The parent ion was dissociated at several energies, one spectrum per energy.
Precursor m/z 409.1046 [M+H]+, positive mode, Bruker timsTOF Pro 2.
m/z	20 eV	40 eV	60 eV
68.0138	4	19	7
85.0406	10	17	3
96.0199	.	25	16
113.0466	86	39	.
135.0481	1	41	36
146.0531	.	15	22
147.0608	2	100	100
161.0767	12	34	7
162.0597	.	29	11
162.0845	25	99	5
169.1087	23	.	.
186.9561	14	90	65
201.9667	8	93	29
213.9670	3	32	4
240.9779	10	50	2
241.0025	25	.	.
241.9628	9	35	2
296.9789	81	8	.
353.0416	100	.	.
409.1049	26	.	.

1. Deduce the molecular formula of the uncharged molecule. C18H22BrFN4O
2. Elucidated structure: CC(C)(C)n1cc(C(=O)NC(CC2CC2)c2cc(F)cc(Br)c2)nn1
3. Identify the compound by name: N-[1-(3-bromo-5-fluorophenyl)-2-cyclopropylethyl]-1-tert-butyl-1H-1,2,3-triazole-4-carboxamide
